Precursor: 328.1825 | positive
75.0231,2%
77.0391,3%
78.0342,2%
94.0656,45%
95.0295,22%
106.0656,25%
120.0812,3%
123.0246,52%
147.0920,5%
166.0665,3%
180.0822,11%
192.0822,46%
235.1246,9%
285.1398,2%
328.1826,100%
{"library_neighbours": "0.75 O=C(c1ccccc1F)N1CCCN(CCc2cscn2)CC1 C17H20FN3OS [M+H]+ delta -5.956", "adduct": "[M+H]+", "formula": "C19H22FN3O", "fragments": "235.1246 C13H16FN2O+; 192.0822 C11H11FNO+; 180.0822 C10H11FNO+; 147.0920 C9H11N2+; 123.0246 C7H4FO+; 106.0656 C7H8N+; 95.0295 C6H4F+; 94.0656 C6H8N+", "diagnostic_ions": "77.0391 = phenyl", "groups": "amide; tertiary amine; benzene ring; pyridine; aryl fluoride", "smiles": "O=C(c1cccc(F)c1)N1CCCN(Cc2ccncc2C)CC1", "instrument": "Bruker timsTOF Pro 2", "collision_energy": "stepped 20/40/60 eV", "ccs": "181.6"}
